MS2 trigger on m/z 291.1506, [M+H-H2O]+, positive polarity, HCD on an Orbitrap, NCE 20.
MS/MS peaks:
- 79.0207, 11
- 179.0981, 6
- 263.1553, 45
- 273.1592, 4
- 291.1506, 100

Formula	C16H21FN2O3
Precursor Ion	C16H20FN2O2+
Name	5-[4-(4-fluorophenyl)piperazin-1-yl]-3-methyl-5-oxopentanoic acid
Smiles	CC(CC(=O)O)CC(=O)N1CCN(c2ccc(F)cc2)CC1
